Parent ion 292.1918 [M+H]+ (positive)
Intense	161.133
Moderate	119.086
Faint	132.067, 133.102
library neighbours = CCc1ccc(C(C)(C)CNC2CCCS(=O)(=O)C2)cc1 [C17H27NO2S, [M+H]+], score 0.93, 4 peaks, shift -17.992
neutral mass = 291.1834
candidate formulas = C17H25NO3 (+3.7 ppm), C15H27F2NS (+4.5 ppm), C14H29NO3S (-7.9 ppm), C12H23F2N5O (-8.7 ppm); 10 CHNOPSFCl formulas within 10 ppm
formula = C17H25NO3
precursor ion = C17H26NO3+
fragments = 161.133 C12H17+; 132.067 C5H10NO3+; 119.086 C9H11+
smiles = CCc1ccc(C(NC(=O)C2COCCO2)C(C)C)cc1
name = N-[1-(4-ethylphenyl)-2-methylpropyl]-1,4-dioxane-2-carboxamide
instrument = Bruker timsTOF Pro 2
collision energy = 20 eV
ccs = 253.0
